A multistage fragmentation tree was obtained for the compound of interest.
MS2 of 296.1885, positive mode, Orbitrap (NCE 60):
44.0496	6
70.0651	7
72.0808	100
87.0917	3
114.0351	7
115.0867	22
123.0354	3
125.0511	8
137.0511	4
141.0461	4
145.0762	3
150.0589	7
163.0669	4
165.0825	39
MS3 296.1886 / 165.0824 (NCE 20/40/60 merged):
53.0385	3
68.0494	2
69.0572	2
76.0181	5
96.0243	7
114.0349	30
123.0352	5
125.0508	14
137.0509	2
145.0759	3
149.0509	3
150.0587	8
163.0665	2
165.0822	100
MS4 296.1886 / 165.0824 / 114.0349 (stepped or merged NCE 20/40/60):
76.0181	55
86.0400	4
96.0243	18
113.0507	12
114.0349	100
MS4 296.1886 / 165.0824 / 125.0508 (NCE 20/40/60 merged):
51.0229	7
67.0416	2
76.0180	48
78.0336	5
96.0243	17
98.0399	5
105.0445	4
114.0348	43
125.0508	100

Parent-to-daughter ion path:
C14H23FN5O+, minus C5H13N3O gives C9H10FN2+, minus C3H4 gives C6H6FN2+
Ionization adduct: [M+H]+
What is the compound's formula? C14H22FN5O
What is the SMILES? CN(C)CCNC(=O)NC1CCN(c2ncccc2F)C1
